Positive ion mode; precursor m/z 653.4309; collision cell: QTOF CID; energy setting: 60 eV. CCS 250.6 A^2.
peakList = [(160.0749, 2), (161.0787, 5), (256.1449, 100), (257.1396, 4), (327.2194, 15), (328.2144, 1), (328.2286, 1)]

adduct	[2M+H]+
formula	C19H26N4O
fragments	327.2194 C19H27N4O+, 257.1396 C14H17N4O+, 256.1449 C15H18N3O+
groups	amide; tertiary amine; benzene ring; pyrrolidine; pyrazole
smiles	Cc1cc(C)n(Cc2ccc(C(=O)NCCN3CCCC3)cc2)n1
name	4-[(3,5-dimethyl-1H-pyrazol-1-yl)methyl]-N-[2-(pyrrolidin-1-yl)ethyl]benzamide
